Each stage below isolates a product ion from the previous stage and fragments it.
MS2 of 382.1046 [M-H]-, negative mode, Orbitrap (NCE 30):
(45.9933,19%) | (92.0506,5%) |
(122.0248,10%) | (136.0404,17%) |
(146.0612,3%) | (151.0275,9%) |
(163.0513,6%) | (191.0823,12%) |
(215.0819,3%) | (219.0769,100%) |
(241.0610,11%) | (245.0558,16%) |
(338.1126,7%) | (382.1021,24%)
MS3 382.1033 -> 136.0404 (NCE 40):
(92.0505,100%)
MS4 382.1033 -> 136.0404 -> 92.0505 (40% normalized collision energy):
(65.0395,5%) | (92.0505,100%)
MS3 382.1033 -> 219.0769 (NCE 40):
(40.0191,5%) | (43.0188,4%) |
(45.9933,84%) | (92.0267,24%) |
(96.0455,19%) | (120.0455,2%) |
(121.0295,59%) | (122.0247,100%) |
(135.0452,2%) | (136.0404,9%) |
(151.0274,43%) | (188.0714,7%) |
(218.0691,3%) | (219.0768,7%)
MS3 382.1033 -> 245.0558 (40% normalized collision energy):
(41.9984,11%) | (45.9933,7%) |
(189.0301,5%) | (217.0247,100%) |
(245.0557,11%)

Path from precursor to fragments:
C19H16N3O6- -(C12H10N2O4)-> C7H6NO2- -(CO2)-> C6H6N-
C19H16N3O6- -(C8H5NO3)-> C11H11N2O3-
C19H16N3O6- -(C7H7NO2)-> C12H9N2O4-
- Elemental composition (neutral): C19H17N3O6
- Proposed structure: C1(C(=O)Nc2ccccc2C(=O)O)CCCN1C(=O)c1ccc([N+](=O)[O-])cc1
